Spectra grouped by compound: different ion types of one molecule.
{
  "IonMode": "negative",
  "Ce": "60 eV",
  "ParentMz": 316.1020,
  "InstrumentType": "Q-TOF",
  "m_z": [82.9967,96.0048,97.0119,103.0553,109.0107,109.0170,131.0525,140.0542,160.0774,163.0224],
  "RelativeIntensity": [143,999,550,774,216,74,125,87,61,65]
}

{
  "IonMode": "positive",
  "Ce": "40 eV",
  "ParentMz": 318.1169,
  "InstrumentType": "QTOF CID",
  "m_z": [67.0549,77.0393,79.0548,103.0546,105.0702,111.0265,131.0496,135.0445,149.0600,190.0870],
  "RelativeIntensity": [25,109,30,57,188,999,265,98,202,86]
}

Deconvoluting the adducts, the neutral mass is 317.1093 from 316.1020 as [M-H]-; 317.1096 from 318.1169 as [M+H]+.
Identify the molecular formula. C17H19NO3S
Assign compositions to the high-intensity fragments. from the [M-H]- precursor, 109.0107 C6H5S-; 103.0553 C8H7-; 97.0119 C5H5S-; 96.0048 C5H4S-; 82.9967 C4H3S-
Connectivity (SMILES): CN(CCc1cccs1)C(=O)CCc1ccc(C(=O)O)cc1
